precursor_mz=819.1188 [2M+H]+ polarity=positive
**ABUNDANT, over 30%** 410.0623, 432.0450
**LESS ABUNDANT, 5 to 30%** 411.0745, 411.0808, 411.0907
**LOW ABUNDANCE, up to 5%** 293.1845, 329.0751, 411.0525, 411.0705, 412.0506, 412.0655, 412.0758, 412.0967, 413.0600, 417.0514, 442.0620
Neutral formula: C20H15N3O3S2
Connectivity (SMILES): NS(=O)(=O)c1cccc(NC(=O)c2cc(-c3cccs3)nc3ccccc23)c1
Which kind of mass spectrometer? Bruker timsTOF Pro 2
Energy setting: 20/40/60 eV combined
CCS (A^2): 273.6
